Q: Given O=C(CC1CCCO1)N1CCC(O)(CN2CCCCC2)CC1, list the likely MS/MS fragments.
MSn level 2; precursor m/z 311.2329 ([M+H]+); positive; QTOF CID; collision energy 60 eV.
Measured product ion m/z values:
96.081		100
136.112		15
98.097		14
71.050		12
79.055		11
138.127		11
84.082		10
81.059		7
94.066		6
78.042		5
114.094		5
86.060		5
CCS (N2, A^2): 169.9
